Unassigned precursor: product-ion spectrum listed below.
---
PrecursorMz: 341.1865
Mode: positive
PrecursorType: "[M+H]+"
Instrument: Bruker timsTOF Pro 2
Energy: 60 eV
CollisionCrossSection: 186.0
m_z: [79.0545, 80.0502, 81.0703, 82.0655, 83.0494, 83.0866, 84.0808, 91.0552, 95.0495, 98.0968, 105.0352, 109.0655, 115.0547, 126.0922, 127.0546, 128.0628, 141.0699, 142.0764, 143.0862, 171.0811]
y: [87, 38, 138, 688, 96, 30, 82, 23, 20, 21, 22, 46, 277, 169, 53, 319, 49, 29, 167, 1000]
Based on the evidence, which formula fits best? C20H24N2O3
Give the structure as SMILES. NC(=O)CC1CCN(C(=O)Cc2coc3cc4c(cc23)CCC4)CC1
Proposed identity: 2-[1-(2-{5H,6H,7H-indeno[5,6-b]furan-3-yl}acetyl)piperidin-4-yl]acetamide
